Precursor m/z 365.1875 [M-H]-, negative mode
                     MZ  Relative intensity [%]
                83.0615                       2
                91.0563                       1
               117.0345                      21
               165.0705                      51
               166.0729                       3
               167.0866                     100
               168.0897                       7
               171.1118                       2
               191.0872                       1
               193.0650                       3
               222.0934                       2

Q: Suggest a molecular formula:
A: C22H26N2O3
Q: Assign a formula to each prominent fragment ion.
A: 193.0650 C14H9O-, 167.0866 C13H11-, 165.0705 C13H9-, 117.0345 C8H5O-
Q: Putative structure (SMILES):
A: CC(CC(=O)O)N1CCN(C(=O)C(c2ccccc2)c2ccccc2)CC1
Q: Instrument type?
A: Bruker timsTOF Pro 2
Q: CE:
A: 60 eV
Q: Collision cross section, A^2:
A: 195.2
